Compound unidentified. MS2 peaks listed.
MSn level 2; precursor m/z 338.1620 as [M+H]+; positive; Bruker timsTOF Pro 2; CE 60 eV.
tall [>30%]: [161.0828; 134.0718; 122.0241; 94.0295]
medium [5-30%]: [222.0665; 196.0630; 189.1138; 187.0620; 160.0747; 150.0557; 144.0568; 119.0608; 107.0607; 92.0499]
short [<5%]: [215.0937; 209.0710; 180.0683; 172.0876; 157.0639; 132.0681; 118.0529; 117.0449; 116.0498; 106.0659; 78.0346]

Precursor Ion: C18H20N5O2+
Formula: C18H19N5O2
Rdbe: 12
Smiles: CCOc1ncccc1C(=O)Nc1cccc(-c2nncn2CC)c1
